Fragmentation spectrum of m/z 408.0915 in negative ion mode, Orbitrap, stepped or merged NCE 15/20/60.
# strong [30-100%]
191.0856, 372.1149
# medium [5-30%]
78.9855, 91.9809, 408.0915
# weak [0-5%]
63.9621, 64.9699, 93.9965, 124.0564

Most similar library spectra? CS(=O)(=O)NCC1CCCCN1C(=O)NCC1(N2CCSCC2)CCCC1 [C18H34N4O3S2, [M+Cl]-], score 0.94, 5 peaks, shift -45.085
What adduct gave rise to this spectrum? [M+Cl]-
What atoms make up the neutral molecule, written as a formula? C16H24ClN3O3S
Precursor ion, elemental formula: C16H24Cl2N3O3S-
Fragment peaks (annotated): 372.1149 C16H23ClN3O3S-; 191.0856 C7H15N2O2S-; 93.9965 CH4NO2S-; 91.9809 CH2NO2S-; 78.9855 CH3O2S-
Report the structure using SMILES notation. CS(=O)(=O)NCC1CCCCN1C(=O)NCCc1ccc(Cl)cc1
